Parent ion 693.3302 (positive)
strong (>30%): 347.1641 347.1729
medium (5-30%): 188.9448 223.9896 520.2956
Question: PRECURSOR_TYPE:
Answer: [2M+H]+
Question: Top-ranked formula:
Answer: C15H21F3N4O2
Question: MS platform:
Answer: Bruker timsTOF Pro 2
Question: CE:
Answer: stepped 20/40/60 eV
Question: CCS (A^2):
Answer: 233.7
